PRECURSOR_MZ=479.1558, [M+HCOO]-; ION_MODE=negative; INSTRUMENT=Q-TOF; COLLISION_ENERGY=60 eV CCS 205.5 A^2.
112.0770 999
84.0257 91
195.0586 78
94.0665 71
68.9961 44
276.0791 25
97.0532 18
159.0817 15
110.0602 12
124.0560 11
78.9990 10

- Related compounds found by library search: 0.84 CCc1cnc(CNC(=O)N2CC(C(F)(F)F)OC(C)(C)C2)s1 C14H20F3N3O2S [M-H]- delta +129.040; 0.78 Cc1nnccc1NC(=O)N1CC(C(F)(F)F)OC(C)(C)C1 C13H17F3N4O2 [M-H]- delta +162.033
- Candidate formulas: C15H27Cl2F3N6O (+0.1 ppm), C20H26ClF3N2O3 (-1.9 ppm), C15H26F4N4O4S (-8.0 ppm); 204 CHNOPSFCl formulas within 10 ppm
- Write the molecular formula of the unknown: C20H26ClF3N2O3
- Assigned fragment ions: 112.0770 C6H10NO-, 94.0665 C6H8N-, 68.9961 CF3-
- Anyone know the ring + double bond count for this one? 7
- Putative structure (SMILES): C1(CNC(=O)N2CC(C(F)(F)F)OC(C)(C)C2)(c2cccc(Cl)c2)CCOCC1
